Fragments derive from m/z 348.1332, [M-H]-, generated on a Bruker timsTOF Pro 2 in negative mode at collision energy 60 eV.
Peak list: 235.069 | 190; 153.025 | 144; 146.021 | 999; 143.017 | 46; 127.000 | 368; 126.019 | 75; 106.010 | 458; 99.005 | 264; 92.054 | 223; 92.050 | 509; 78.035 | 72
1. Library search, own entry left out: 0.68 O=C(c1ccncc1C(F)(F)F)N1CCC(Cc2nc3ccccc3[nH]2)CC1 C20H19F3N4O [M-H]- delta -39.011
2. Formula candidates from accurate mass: C18H18F3N3O (+0.8 ppm), C11H26F2N3O3PS (+1.2 ppm), C11H25ClFN3O6 (-3.2 ppm), C14H24ClF4NO2 (-7.7 ppm); 63 CHNOPSFCl formulas within 10 ppm
3. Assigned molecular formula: C18H18F3N3O
4. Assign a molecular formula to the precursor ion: C18H17F3N3O-
5. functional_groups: amide; tertiary amine; benzene ring; pyridine; piperidine; aryl fluoride
6. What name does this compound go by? 1-[(pyridin-3-yl)methyl]-N-(2,4,5-trifluorophenyl)piperidine-2-carboxamide
7. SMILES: O=C(Nc1cc(F)c(F)cc1F)C1CCCCN1Cc1cccnc1
